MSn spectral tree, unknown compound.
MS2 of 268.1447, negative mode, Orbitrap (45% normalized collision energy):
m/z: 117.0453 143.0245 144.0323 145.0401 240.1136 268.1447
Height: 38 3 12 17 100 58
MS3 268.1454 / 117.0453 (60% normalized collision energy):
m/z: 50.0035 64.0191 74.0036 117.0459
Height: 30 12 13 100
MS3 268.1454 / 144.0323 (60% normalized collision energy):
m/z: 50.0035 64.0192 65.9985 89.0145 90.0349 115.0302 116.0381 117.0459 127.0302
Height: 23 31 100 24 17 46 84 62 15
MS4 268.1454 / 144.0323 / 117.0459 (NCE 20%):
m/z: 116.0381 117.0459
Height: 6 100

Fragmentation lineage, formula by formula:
C16H18N3O-, minus C9H13NO gives C7H5N2-
C16H18N3O-, minus C8H14N gives C8H4N2O-
{"adduct": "[M-H]-", "formula": "C16H19N3O", "smiles": "c1ccc2[nH]cc(C(=O)N3CCCC3C3CCC3)c2n1"}
